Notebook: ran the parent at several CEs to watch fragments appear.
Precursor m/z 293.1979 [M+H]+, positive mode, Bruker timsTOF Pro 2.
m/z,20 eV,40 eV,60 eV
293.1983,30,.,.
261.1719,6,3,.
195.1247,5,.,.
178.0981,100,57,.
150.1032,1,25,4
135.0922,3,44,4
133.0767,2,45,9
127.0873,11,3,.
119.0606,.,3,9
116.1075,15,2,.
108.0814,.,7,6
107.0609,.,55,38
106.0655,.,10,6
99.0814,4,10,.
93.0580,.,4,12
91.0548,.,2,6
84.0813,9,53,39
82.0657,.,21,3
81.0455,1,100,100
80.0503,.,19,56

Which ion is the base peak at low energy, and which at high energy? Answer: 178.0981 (C9H12N3O+) and 81.0455 (C4H5N2+), respectively.
fragments	178.0981 C9H12N3O+; 150.1032 C8H12N3+; 135.0922 C8H11N2+; 133.0767 C8H9N2+; 127.0873 C6H11N2O+; 116.1075 C6H14NO+; 107.0609 C6H7N2+; 93.0580 C6H7N+
formula	C15H24N4O2
smiles	COCC(NC(=O)N1CCCCC1c1cn[nH]c1)C1CC1
